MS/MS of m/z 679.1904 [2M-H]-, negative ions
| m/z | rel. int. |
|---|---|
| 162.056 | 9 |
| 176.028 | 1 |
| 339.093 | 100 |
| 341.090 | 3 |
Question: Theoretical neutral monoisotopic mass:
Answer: 340.0994
Question: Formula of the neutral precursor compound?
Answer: C17H16N4O2S
Question: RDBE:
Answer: 12
Question: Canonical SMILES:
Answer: O=C(c1cccc(O)c1)N1CCN(c2ncnc3ccsc23)CC1
Question: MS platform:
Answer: Bruker timsTOF Pro 2
Question: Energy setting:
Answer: stepped 20/40/60 eV
Question: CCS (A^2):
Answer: 250.8
